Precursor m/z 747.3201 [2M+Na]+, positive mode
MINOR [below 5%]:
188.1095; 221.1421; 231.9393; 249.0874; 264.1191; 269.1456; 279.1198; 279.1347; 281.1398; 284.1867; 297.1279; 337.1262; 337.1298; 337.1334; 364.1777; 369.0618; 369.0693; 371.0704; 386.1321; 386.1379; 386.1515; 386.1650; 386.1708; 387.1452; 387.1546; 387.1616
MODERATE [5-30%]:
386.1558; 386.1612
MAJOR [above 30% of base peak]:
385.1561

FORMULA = C19H26N2O3S
SMILES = C1CC2(CCN1c1ccc(S(C)(=O)=O)cc1)CC2C(=O)N1CCCC1
INSTRUMENT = Bruker timsTOF Pro 2
COLLISION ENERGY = 60 eV
CCS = 255.6
